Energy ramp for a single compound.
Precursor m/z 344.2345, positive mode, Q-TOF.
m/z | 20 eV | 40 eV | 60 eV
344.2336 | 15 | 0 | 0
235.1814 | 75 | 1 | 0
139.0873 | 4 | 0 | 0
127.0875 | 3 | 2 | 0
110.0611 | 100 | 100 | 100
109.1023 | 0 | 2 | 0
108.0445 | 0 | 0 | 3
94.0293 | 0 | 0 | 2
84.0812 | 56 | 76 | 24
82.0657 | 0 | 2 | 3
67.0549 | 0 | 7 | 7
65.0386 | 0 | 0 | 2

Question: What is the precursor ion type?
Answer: [M+H]+
Question: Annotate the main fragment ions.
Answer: 235.1814 C14H23N2O+; 110.0611 C6H8NO+; 84.0812 C5H10N+
Question: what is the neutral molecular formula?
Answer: C20H29N3O2
Question: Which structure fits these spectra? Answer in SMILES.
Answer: N1(C(=O)NC2CC23CCCCC3)CCC(Oc2ccncc2C)CC1
